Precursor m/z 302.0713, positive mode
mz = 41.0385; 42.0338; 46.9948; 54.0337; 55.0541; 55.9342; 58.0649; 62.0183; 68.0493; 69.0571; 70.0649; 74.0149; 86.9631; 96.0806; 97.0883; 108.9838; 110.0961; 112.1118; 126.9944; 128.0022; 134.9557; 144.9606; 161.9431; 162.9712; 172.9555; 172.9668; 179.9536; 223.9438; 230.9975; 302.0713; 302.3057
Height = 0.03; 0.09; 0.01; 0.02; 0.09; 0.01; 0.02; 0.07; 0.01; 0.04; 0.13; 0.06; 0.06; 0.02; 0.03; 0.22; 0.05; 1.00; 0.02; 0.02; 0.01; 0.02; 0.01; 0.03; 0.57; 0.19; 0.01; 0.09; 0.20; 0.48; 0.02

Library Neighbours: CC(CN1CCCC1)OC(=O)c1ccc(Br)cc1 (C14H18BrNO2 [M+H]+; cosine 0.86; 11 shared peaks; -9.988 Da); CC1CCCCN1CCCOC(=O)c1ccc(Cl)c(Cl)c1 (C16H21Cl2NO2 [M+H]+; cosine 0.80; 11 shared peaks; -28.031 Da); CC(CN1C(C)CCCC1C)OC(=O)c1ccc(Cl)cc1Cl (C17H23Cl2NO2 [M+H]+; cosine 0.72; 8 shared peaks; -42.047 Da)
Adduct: [M+H]+
Formula: C14H17Cl2NO2
Smiles: CC(CN1CCCC1)OC(=O)c1ccc(Cl)cc1Cl
Instrument: Orbitrap ID-X, MSn scans merged into one pseudo-MS2
Collision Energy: merged NCE 20/30/40/60
